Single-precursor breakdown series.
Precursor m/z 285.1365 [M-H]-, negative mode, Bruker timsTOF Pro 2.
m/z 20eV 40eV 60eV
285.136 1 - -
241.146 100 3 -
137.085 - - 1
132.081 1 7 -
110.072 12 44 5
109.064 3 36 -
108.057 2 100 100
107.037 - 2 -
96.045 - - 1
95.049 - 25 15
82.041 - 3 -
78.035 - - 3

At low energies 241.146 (C14H17N4-) dominates the spectrum; 108.057 (C5H6N3-) does so at high energies.
{"formula": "C15H18N4O2", "smiles": "Cc1n[nH]c(C(C)N2Cc3ccccc3C(C(=O)O)C2)n1"}
